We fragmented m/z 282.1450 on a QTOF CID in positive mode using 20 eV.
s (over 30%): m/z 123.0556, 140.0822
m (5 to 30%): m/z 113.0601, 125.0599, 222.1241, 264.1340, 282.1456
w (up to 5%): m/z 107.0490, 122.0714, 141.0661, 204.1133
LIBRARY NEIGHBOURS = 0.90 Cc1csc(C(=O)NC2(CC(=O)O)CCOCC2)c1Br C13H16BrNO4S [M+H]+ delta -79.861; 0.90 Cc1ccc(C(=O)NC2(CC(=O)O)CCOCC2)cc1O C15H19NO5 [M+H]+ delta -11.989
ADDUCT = [M+H]+
CANDIDATE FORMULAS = C13H19N3O4 (+0.6 ppm), C11H24NO5P (-5.3 ppm), C13H22ClF2NO (+6.8 ppm), C11H16FN7O (-8.2 ppm), C13H19F4NO (-9.1 ppm); 16 CHNOPSFCl formulas within 10 ppm
FORMULA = C13H19N3O4
FRAGMENTS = 222.1241 C11H16N3O2+; 140.0822 C6H10N3O+; 123.0556 C6H7N2O+
SMILES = CCn1ccc(C(=O)NC2(CC(=O)O)CCOCC2)n1
